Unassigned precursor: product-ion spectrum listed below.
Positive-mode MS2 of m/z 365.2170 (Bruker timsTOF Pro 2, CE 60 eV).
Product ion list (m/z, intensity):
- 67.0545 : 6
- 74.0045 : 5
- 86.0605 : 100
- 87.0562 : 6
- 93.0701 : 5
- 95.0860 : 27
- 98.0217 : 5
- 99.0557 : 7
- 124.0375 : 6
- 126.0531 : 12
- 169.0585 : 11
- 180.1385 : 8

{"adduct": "[M+H]+", "formula": "C16H27F3N4O2", "smiles": "CC(=O)N1CCN(C(=O)NC(CCN)C(F)(F)F)CC12CCCCC2"}
